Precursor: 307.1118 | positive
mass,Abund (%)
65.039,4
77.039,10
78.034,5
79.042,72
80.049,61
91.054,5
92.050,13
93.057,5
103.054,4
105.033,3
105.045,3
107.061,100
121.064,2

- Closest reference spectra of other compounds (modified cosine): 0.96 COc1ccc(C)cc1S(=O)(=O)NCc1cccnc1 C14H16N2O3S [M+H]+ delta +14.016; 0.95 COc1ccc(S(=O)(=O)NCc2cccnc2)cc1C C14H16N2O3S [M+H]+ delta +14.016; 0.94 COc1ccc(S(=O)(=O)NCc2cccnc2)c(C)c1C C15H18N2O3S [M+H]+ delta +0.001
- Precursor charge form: [M+H]+
- Which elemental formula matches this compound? C15H18N2O3S
- Precursor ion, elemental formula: C15H19N2O3S+
- Label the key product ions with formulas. 107.061 C6H7N2+; 92.050 C6H6N+; 80.049 C5H6N+; 79.042 C5H5N+; 77.039 C6H5+
- Characteristic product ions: 121.064 = methoxybenzyl, 91.054 = benzyl/tropylium, 77.039 = phenyl
- Report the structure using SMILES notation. CCc1ccc(OC)c(S(=O)(=O)NCc2cccnc2)c1
- Instrument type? Bruker timsTOF Pro 2
- Which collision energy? 60 eV
- Collision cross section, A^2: 177.2
